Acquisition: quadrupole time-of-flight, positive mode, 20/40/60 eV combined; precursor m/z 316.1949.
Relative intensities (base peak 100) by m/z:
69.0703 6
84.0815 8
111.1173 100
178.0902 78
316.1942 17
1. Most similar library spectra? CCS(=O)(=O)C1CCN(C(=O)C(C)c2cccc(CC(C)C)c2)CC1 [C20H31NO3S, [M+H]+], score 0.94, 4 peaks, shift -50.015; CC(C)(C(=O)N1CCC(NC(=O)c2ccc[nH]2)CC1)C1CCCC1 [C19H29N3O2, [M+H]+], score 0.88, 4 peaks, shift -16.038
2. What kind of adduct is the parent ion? [M+H]+
3. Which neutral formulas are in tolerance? C16H27ClFN3 (-0.4 ppm), C14H23F2N5O (+1.8 ppm), C16H29NO3S (+2.6 ppm), C17H22FN5 (+5.4 ppm), C16H26FNO4 (+9.6 ppm); 14 CHNOPSFCl formulas within 10 ppm
4. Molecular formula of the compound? C16H29NO3S
5. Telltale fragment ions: 84.0815 = tetrahydropyridinium (piperidine type)
6. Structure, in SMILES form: CCS(=O)(=O)C1CCN(C(=O)C2(C)CCCCCC2)CC1
